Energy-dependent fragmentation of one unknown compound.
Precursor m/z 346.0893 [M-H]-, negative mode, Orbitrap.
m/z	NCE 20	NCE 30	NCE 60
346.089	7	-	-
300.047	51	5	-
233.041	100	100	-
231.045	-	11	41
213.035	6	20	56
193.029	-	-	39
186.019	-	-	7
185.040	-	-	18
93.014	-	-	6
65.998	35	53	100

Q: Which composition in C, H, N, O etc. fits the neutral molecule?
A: C18H15F2NO4
Q: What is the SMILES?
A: CCOC(=O)C1=C(N)Oc2cc(O)ccc2C1c1ccc(F)cc1F
Q: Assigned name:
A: ethyl 2-amino-4-(2,4-difluorophenyl)-7-hydroxy-4H-chromene-3-carboxylate
